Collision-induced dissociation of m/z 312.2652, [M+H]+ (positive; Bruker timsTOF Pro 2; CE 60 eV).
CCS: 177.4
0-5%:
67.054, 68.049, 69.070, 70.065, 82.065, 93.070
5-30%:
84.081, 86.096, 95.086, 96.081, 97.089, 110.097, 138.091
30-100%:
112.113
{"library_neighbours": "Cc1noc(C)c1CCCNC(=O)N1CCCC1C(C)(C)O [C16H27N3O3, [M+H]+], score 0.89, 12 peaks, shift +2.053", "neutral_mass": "311.2573", "formula": "C17H33N3O2", "fragments": "112.113 C7H14N+, 97.089 C6H11N+, 84.081 C5H10N+", "smiles": "CC(C)(O)C1CCCN1C(=O)NCC(C)(C)N1CCCCC1"}
